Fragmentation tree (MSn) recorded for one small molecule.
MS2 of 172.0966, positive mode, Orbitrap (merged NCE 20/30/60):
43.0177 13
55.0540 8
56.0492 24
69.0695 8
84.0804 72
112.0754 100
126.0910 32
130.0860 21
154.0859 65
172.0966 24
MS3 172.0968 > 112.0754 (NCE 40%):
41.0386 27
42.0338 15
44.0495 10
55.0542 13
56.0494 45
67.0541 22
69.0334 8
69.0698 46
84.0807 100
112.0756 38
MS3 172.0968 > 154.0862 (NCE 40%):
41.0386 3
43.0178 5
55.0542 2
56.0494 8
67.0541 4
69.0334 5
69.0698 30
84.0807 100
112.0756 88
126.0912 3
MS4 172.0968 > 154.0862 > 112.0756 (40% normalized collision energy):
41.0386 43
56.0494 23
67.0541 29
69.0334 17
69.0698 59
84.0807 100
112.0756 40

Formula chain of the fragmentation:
C8H14NO3+ -(C2H4O2)-> C6H10NO+
C8H14NO3+ -(H2O)-> C8H12NO2+ -(C2H2O)-> C6H10NO+
Adduct: [M+H]+
Formula: C8H13NO3
Smiles: CC(=O)N1CCCC(C(=O)O)C1
